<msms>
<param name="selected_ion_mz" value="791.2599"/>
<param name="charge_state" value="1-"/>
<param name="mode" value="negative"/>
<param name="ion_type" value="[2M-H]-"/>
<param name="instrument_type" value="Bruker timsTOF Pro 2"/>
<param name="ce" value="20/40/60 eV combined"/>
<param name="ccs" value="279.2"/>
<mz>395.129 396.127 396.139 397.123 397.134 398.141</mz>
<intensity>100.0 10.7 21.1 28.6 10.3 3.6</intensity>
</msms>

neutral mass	396.1353
formula	C21H21ClN4O2
